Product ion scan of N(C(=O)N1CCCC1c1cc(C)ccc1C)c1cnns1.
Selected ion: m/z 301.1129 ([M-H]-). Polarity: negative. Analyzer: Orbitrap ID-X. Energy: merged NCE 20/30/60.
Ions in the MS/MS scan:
m/z (Th),I(rel),Annotation
41.9982,350,CNO-
57.9753,113,
70.9831,999,
71.9911,40,
99.0021,51,
99.9861,25,
114.9970,24,
230.1009,24,
239.1191,26,
273.1067,125,
301.1127,317,C15H17N4OS-
